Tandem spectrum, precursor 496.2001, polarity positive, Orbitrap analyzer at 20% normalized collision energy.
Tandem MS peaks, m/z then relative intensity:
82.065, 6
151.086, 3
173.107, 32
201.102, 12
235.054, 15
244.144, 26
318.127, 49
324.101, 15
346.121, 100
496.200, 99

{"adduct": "[M+H]+", "neutral_mass": "495.1940", "precursor_ion": "C25H30N5O4S+", "fragments": "346.121 C17H20N3O3S+, 318.127 C16H20N3O2S+, 173.107 C11H13N2+", "formula": "C25H29N5O4S", "rdbe": "14", "groups": "amide; sulfonamide; benzene ring; piperidine; pyrazole", "smiles": "CC(=O)Nc1ccc(NC(=O)C2CCN(S(=O)(=O)c3c(C)nn(-c4ccccc4)c3C)CC2)cc1", "name": "1-[(3,5-DIMETHYL-1-PHENYL-1H-PYRAZOL-4-YL)SULFONYL]-N-(4-ACETAMIDOPHENYL)PIPERIDINE-4-CARBOXAMIDE"}
